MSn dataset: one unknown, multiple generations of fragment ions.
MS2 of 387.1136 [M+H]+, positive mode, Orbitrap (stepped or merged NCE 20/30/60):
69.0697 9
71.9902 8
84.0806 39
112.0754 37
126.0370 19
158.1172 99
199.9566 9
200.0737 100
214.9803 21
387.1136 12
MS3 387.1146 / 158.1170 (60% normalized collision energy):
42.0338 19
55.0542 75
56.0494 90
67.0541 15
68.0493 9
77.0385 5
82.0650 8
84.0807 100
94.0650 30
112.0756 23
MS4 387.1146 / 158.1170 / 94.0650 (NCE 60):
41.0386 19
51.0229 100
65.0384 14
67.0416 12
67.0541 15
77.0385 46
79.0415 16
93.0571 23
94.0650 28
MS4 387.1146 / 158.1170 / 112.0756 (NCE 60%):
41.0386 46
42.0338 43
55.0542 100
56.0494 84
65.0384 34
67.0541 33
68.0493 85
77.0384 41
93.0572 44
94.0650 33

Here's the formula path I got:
C17H24ClN2O4S+, minus C9H8ClNO2S gives C8H16NO2+, minus C2H8O2 gives C6H8N+
C17H24ClN2O4S+, minus C9H8ClNO2S gives C8H16NO2+, minus C2H6O gives C6H10NO+
- What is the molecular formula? C17H23ClN2O4S
- Best-matching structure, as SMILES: CCOC(=O)C1CCN(C(=S)Nc2cc(OC)c(Cl)cc2OC)CC1
- Assigned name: ethyl 1-[(4-chloro-2,5-dimethoxyphenyl)carbamothioyl]piperidine-4-carboxylate
